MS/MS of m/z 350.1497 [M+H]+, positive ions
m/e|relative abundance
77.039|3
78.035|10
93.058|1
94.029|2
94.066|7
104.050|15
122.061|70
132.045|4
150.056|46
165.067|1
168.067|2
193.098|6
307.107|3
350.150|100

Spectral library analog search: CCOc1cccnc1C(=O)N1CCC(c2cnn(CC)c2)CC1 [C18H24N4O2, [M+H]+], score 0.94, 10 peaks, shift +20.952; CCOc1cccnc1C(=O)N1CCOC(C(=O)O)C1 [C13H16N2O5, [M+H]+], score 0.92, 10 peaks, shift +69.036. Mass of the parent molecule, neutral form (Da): 349.1413. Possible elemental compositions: C15H19F4N3O2 (+3.1 ppm), C13H24N3O6P (+6.2 ppm), C16H23N5S2 (+8.4 ppm); 63 CHNOPSFCl formulas within 10 ppm. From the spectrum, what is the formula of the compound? C15H19F4N3O2. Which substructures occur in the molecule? amide; tertiary amine; pyridine; piperazine. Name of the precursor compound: 1-(3-ethoxypyridine-2-carbonyl)-4-(2,2,3,3-tetrafluoropropyl)piperazine. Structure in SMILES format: CCOc1cccnc1C(=O)N1CCN(CC(F)(F)C(F)F)CC1. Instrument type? Bruker timsTOF Pro 2. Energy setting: stepped 20/40/60 eV. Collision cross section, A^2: 176.7.
